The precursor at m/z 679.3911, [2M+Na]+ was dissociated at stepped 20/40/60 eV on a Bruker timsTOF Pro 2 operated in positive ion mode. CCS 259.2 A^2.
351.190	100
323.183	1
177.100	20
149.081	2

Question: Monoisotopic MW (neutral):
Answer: 328.2012
Question: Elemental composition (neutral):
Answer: C17H24N6O
Question: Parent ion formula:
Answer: C34H48N12NaO2+
Question: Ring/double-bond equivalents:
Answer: 9
Question: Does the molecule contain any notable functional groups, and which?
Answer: amide; secondary amine; benzene ring
Question: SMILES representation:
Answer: Cc1cccc(C)c1-n1nnnc1CNC1CCCCC1C(N)=O
